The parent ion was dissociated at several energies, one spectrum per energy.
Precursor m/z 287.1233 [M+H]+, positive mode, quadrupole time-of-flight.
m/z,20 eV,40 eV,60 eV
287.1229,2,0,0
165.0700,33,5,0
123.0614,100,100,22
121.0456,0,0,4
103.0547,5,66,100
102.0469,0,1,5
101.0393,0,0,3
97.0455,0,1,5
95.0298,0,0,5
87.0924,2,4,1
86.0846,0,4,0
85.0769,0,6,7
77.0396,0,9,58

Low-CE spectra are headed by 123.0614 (C8H8F+); high-CE spectra are headed by 103.0547 (C8H7+).
Q: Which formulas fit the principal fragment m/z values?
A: 123.0614 C8H8F+; 103.0547 C8H7+
Q: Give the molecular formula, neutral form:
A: C13H19FN2O2S
Q: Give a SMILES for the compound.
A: CC(c1ccc(F)cc1)N1CCN(S(C)(=O)=O)CC1
